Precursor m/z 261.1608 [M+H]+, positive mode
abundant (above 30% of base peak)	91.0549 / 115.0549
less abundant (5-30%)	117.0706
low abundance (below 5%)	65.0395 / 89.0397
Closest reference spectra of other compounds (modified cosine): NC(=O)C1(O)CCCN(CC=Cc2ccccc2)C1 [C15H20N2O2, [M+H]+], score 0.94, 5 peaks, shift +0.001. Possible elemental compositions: C12H21FN2O3 (-0.4 ppm), C13H25O3P (-2.3 ppm), C15H20N2O2 (+4.0 ppm), C10H21ClN6 (+7.3 ppm); 10 CHNOPSFCl formulas within 10 ppm. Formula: C15H20N2O2. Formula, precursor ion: C15H21N2O2+. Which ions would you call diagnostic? 91.0549 = benzyl/tropylium. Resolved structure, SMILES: CC1OCCN(CC=Cc2ccccc2)C1C(N)=O. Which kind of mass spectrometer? Bruker timsTOF Pro 2. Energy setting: 60 eV. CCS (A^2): 164.3.
